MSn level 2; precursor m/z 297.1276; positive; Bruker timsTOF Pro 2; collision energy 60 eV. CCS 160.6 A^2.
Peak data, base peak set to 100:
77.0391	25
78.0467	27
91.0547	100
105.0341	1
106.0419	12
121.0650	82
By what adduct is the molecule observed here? [M+H]+
What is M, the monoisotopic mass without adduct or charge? 296.1195
Possible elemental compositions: C14H20N2O3S (+2.9 ppm), C14H20F4S (-6.3 ppm), C9H18F2N6OS (-9.3 ppm); 32 CHNOPSFCl formulas within 10 ppm
Candidate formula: C14H20N2O3S
Can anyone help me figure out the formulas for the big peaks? 121.0650 C8H9O+; 106.0419 C7H6O+; 91.0547 C7H7+; 78.0467 C6H6+; 77.0391 C6H5+
Interpret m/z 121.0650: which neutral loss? C6H12N2O2S
Structure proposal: CCCNC(=O)NC(=O)CSCc1cccc(OC)c1
